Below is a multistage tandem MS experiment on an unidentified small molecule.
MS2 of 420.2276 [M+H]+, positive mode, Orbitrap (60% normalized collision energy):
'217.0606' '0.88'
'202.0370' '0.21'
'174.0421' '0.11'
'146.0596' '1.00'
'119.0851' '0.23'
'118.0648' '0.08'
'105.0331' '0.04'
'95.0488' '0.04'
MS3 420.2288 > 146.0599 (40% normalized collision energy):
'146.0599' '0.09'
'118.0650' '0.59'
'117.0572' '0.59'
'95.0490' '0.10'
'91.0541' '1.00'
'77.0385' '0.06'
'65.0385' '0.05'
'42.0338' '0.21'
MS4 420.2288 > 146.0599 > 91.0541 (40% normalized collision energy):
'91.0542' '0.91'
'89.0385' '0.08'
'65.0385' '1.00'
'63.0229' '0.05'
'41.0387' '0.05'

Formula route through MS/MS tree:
C25H30N3O3+ -(C16H22N2O2)-> C9H8NO+ -(C2HNO)-> C7H7+
1. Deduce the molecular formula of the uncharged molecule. C25H29N3O3
2. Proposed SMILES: c1(C(=O)N2CCC(Cc3ccc(C)c(C)c3)CC2)ccc(C2(C)NC(=O)NC2=O)cc1
